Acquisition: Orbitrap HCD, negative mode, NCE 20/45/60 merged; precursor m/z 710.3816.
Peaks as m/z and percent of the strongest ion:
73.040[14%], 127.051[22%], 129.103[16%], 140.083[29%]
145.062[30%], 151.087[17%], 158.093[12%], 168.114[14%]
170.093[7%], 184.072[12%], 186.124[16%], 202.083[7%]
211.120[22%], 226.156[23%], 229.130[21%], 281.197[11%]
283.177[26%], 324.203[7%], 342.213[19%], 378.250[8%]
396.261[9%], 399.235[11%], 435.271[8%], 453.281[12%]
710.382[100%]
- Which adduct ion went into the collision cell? [M-H]-
- Anyone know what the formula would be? C31H53N9O10
- Substructures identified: carboxylic acid, amide, primary amine, pyrrolidine
- What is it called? Gplgiagq
- In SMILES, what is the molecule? CCC(C)C(NC(=O)CNC(=O)C(CC(C)C)NC(=O)C1CCCN1C(=O)CN)C(=O)NC(C)C(=O)NCC(=O)NC(CCC(N)=O)C(=O)O
